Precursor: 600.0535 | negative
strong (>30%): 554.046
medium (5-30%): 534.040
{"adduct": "[M+HCOO]-", "candidate_formulas": "C22H17Cl2F6N3O3 (+0.3 ppm), C28H12ClF2N5O4 (+1.3 ppm), C17H22N3O14PS (-1.3 ppm), C15H22ClF3N5O8PS (-2.6 ppm), C36H11ClFN3O (-3.9 ppm); 362 CHNOPSFCl formulas within 5 ppm", "formula": "C22H17Cl2F6N3O3", "fragments": "554.046 C22H16Cl2F6N3O3-; 534.040 C22H15Cl2F5N3O3-", "smiles": "Cc1cc(C2=NOC(c3cc(Cl)cc(Cl)c3)(C(F)(F)F)C2)ccc1C(=O)NCC(=O)NCC(F)(F)F", "name": "Fluralaner", "instrument": "Orbitrap ID-X", "collision_energy": "NCE 15%"}
